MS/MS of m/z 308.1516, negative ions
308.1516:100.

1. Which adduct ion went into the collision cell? [M-H]-
2. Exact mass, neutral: 309.1590
3. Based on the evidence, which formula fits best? C17H19N5O
4. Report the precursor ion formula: C17H18N5O-
5. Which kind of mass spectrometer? Orbitrap ID-X
6. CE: NCE 20
